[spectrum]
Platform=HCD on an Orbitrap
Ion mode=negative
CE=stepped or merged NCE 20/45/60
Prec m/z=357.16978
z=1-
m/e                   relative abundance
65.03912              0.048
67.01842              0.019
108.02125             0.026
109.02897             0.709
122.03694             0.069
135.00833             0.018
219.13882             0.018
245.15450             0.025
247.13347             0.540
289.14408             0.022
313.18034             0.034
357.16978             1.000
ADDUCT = [M-H]-
NEUTRAL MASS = 358.1780
PRECURSOR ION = C21H25O5-
FRAGMENTS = 313.18034 C20H25O3-; 247.13347 C15H19O3-; 122.03694 C7H6O2-; 109.02897 C6H5O2-; 65.03912 C5H5-
FORMULA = C21H26O5
RDBE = 9
CLASS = Organic oxygen compounds / Organooxygen compounds
NP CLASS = Polyketides; Aromatic polyketides
GROUPS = ketone, phenol, benzene ring, long alkyl chain
SMILES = O=C(CCCCCCCCc1ccc(O)c(O)c1)c1c(O)cccc1O
NAME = Malabaricone C
